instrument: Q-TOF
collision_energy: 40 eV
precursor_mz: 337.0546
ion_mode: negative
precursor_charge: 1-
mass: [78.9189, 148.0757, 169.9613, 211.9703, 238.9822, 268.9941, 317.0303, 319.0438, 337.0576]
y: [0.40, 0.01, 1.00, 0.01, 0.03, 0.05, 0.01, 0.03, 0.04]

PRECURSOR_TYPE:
[M-H]-
Molecular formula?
C15H19BrN2O2
Loss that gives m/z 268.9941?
C5H8
Any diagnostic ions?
78.9189 = bromide
What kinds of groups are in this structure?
amide, alcohol, tertiary amine, benzene ring, pyrrolidine, aryl bromide
What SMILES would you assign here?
O=C(CN1CC(O)CC1C1CC1)Nc1ccc(Br)cc1
